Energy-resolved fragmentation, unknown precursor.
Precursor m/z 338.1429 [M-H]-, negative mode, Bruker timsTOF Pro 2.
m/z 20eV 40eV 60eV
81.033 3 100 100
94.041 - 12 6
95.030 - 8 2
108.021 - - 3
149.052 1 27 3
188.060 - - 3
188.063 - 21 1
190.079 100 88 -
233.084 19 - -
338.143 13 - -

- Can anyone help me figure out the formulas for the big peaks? 233.084 C11H10FN4O-, 190.079 C10H9FN3-, 188.063 C10H7FN3-, 94.041 C4H4N3-
- Neutral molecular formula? C18H18FN5O
- Suggested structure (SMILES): O=C(NCCc1ccccn1)Nc1ccnn1Cc1ccc(F)cc1
- Title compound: 3-{1-[(4-fluorophenyl)methyl]-1H-pyrazol-5-yl}-1-[2-(pyridin-2-yl)ethyl]urea
